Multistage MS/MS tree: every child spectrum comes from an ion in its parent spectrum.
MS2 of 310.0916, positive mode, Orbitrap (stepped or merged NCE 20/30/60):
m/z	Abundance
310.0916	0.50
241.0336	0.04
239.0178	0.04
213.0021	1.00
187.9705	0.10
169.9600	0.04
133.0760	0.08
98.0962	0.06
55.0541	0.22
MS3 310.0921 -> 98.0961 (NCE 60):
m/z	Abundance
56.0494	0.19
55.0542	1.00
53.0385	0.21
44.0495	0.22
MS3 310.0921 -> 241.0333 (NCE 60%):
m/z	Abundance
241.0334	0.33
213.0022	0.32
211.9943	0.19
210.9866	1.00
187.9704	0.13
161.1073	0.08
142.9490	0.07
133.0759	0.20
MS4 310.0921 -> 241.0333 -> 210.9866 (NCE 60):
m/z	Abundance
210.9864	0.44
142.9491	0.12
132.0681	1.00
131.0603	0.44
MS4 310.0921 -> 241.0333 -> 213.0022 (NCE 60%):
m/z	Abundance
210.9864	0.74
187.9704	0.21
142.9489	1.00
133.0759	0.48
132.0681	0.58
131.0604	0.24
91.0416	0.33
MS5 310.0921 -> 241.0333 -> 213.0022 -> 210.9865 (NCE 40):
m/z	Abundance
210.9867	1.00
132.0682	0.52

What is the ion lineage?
C14H21BrN3+ -(C8H9BrN2)-> C6H12N+
C14H21BrN3+ -(C4H7N)-> C10H14BrN2+ -(C2H6)-> C8H8BrN2+
C14H21BrN3+ -(C4H7N)-> C10H14BrN2+ -(C2H4)-> C8H10BrN2+ -(H2)-> C8H8BrN2+
What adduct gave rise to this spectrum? [M+H]+. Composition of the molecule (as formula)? C14H20BrN3. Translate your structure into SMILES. Cc1nc(N2CCN(CC3CC3)CC2)ccc1Br.
